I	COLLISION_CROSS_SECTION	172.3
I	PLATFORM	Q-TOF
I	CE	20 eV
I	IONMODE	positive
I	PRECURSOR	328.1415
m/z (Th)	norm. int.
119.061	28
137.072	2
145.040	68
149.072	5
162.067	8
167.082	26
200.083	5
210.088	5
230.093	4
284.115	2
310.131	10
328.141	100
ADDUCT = [M+H]+
NEUTRAL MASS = 327.1331
PRECURSOR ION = C16H18N5O3+
FORMULA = C16H17N5O3
GROUPS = amide, pyridine, imidazole, pyrazole
NAME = N-[(3S,4S)-4-[(1-methyl-1H-pyrazol-4-yl)oxy]oxolan-3-yl]imidazo[1,5-a]pyridine-3-carboxamide
SMILES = Cn1cc(OC2COCC2NC(=O)c2ncc3ccccn23)cn1
